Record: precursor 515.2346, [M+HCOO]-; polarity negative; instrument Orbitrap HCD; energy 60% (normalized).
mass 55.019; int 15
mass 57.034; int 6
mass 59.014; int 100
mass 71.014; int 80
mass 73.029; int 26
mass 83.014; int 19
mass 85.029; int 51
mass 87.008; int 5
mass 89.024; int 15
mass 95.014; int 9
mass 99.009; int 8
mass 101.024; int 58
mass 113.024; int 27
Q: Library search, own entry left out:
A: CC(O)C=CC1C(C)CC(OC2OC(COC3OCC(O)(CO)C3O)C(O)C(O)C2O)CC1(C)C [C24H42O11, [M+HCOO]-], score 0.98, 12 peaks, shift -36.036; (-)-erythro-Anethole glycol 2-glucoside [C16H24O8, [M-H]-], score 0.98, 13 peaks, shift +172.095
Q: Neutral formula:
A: C20H38O12
Q: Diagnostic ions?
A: 113.024 = hexuronic-acid or hexose ring fragment, 59.014 = acetate or sugar cross-ring ion
Q: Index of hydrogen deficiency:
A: 2
Q: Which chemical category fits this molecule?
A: Fatty Acyls / Fatty acyl glycosides
Q: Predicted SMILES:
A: CC(C)CCC(O)CCOC1OC(CO)C(O)C(O)C1OC1OC(CO)C(O)C(O)C1O
